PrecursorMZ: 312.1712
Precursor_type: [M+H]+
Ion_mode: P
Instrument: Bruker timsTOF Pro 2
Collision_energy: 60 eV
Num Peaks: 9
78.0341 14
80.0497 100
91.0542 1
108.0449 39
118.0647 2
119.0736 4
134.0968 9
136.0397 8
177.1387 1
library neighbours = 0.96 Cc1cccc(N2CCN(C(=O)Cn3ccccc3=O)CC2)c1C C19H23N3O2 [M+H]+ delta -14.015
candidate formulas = C10H23ClFN7O (+0.8 ppm), C18H21N3O2 (+1.8 ppm), C11H26N3O5P (+9.4 ppm), C16H20F3N3 (+9.6 ppm); 26 CHNOPSFCl formulas within 10 ppm
formula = C18H21N3O2
fragments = 136.0397 C7H6NO2+; 134.0968 C9H12N+; 108.0449 C6H6NO+; 80.0497 C5H6N+; 78.0341 C5H4N+
smiles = Cc1ccccc1N1CCN(C(=O)Cn2ccccc2=O)CC1
